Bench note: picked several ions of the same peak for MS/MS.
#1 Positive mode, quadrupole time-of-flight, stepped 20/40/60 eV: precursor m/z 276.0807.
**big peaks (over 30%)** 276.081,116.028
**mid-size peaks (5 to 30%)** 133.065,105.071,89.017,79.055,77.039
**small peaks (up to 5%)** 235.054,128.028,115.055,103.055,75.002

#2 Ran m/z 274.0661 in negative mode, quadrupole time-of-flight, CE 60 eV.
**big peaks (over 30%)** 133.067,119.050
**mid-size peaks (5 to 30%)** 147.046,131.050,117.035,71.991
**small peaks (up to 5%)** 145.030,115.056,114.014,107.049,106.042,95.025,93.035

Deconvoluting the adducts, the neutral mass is 275.0734 from 276.0807 as [M+H]+, 275.0734 from 274.0661 as [M-H]-.
{"formula": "C13H13N3O2S", "fragments": "from the [M-H]- precursor, 147.046 C9H7O2-; 133.067 C9H9O-; 131.050 C9H7O-; 119.050 C8H7O-; 117.035 C8H5O-", "smiles": "Cc1nsc(NC(=O)C2COc3ccccc3C2)n1", "name": "N-(3-methyl-1,2,4-thiadiazol-5-yl)-3,4-dihydro-2H-1-benzopyran-3-carboxamide"}
